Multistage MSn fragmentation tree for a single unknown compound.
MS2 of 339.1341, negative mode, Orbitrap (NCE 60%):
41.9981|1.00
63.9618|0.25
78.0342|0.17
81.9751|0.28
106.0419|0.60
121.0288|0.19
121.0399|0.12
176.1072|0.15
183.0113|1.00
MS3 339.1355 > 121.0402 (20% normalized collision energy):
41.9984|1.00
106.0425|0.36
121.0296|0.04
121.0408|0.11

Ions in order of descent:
C19H19N2O4- -(C13H14O3)-> C6H5N2O-
{"adduct": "[M-H]-", "formula": "C19H20N2O4", "smiles": "COc1cccc(CC2CCCN2C(=O)c2cncc(C(=O)O)c2)c1"}
